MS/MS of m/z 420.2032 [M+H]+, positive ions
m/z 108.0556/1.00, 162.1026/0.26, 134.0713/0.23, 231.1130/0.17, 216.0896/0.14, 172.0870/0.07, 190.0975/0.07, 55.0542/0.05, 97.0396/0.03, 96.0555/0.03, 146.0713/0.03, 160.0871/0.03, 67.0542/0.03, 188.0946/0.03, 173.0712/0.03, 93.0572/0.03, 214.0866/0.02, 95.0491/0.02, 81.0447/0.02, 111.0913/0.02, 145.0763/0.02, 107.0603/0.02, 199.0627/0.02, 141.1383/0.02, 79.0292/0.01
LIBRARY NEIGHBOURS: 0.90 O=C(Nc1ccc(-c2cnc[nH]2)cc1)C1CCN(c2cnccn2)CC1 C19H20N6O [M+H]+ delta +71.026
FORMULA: C23H25N5O3
FRAGMENTS: 231.1130 C13H15N2O2+; 216.0896 C12H12N2O2+; 190.0975 C10H12N3O+; 172.0870 C10H10N3+; 162.1026 C9H12N3+; 134.0713 C7H8N3+; 108.0556 C5H6N3+; 55.0542 C4H7+
SMILES: c1c(OC)cc(-c2cccc(NC(=O)C3CCN(c4cnccn4)CC3)n2)cc1OC
INSTRUMENT: Orbitrap ID-X
COLLISION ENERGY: NCE 60%
